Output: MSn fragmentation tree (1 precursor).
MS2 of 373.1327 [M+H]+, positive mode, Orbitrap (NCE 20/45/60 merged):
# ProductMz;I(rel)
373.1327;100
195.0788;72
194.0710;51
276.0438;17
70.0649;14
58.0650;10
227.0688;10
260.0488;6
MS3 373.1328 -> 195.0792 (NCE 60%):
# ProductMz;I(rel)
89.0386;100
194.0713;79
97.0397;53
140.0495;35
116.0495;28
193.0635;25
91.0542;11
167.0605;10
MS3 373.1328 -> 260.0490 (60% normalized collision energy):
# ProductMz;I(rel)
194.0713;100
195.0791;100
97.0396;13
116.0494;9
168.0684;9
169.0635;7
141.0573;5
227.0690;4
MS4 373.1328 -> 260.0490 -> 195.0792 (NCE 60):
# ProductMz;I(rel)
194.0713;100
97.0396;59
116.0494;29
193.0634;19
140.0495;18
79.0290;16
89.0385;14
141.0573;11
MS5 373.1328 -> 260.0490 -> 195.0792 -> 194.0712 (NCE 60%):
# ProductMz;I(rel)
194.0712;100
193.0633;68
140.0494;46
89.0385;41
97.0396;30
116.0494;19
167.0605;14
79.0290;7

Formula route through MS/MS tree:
C18H21N4O3S+ -(C6H11NO)-> C12H10N3O2S+ -(HO2S)-> C12H9N3+ -(H)-> C12H8N3+
Formula: C18H20N4O3S
Smiles: CC1CN(S(=O)(=O)c2cccc(-c3cn4cccnc4n3)c2)CC(C)O1
